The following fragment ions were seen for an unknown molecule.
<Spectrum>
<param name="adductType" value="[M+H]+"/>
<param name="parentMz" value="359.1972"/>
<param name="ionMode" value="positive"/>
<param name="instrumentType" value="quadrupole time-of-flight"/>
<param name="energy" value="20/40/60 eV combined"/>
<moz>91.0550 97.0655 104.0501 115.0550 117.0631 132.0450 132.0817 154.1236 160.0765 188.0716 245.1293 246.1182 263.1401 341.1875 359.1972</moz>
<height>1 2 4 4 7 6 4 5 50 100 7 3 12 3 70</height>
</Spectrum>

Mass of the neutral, [M+H]+ basis: 359.1972 - 1.0073 = 358.1899 Da
How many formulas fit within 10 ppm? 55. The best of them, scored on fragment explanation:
C20H26N2O4 +1.9 ppm, 95%
C10H24F2N8O4 +3.0 ppm, 62%
C11H25F3N8S +6.8 ppm, 58%
Selected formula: C20H26N2O4 (error +1.9 ppm, RDBE 9).
Annotated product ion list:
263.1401 C14H19N2O3+, loss of C6H8O
245.1293 C14H17N2O2+, loss of C6H10O2
188.0716 C11H10NO2+, loss of C9H17NO2
160.0765 C10H10NO+, loss of C10H17NO3
154.1236 C9H16NO+, loss of C11H11NO3
132.0817 C9H10N+, loss of C11H17NO4
132.0450 C8H6NO+, loss of C12H21NO3
115.0550 C9H7+, loss of C11H20N2O4
104.0501 C7H6N+, loss of C13H21NO4
Verdict: CC1CN(C(=O)c2cccc(N3CCCC3=O)c2)CC2(CCOCC2)O1 (formula C20H26N2O4).
